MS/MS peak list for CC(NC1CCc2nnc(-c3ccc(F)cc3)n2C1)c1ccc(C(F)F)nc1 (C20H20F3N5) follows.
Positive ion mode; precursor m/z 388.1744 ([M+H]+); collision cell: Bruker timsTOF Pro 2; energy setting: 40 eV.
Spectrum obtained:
strong (>30%): 136.0565 [C8H7FN+] 156.0627 [C8H8F2N+] 216.0938 [C12H11FN3+] 233.1205 [C12H14FN4+]
medium (5-30%): 106.0659 [C7H8N+] 109.0453 [C7H6F+] 122.0411 [C7H5FN+] 149.0516 [C8H6FN2+] 178.0786 [C9H9FN3+] 188.0871 [C12H11FN+] 190.0777 [C10H9FN3+]
weak (<5%): 204.0926 [C11H11FN3+]
